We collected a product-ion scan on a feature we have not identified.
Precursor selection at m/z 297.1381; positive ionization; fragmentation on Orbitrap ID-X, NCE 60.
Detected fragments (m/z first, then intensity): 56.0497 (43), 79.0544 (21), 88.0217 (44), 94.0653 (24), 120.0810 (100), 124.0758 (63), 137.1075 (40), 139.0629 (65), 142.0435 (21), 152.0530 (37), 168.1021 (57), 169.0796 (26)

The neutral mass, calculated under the [M+H]+ assumption, is 297.1381 - 1.0073 = 296.1308 Da.
Against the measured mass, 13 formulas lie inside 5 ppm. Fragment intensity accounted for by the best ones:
C13H20N4O2S +0.4 ppm, 100%
C11H22FN2O4P +2.4 ppm, 58%
C10H21FN4O3S -3.4 ppm, 75%
C10H18F2N4O4 +4.1 ppm, 62%
C8H15F3N8O -4.3 ppm, 54%
Final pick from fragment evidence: C13H20N4O2S, at +0.4 ppm, RDBE 6.
Candidate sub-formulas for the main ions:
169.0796 C8H13N2S+, loss of C5H8N2O2
168.1021 C9H14NO2+, loss of C4H7N3S
139.0629 C7H9NO2+, loss of C6H12N3S
137.1075 C8H13N2+, loss of C5H8N2O2S
124.0758 C7H10NO+, loss of C6H11N3OS
120.0810 C8H10N+, loss of C5H11N3O2S
94.0653 C6H8N+, loss of C7H13N3O2S
79.0544 C6H7+, loss of C7H14N4O2S
56.0497 C3H6N+, loss of C10H15N3O2S
Putative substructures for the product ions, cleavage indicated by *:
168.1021 *CCC1(CC*)CC(O)CNC1=O
Output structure CCc1nsc(N2CCC3(CC2)CC(O)CNC3=O)n1, formula C13H20N4O2S.
